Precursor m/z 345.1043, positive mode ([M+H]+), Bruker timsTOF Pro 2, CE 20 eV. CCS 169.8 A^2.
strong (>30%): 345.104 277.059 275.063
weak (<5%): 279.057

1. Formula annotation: C15H21ClN2O3S
2. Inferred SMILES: CC(C)C(=O)N1CCCN(S(=O)(=O)c2ccccc2Cl)CC1
